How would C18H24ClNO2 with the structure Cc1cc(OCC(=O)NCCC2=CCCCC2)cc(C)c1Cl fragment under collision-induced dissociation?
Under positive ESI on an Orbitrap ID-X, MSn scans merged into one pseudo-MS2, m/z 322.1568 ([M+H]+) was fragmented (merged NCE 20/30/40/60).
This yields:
[67.054,0.82] C5H7+, [95.049,0.18] C6H7O+, [103.054,0.29] C8H7+, [107.049,0.13] C7H7O+, [109.101,0.48] C8H13+,
[139.031,0.18] C8H8Cl+, [157.041,0.17] C8H10ClO+, [169.041,0.39] C9H10ClO+, [197.036,0.21] C10H10ClO2+, [214.063,0.48] C10H13ClNO2+,
[226.063,0.16] C11H13ClNO2+, [322.157,1.00] C18H25ClNO2+
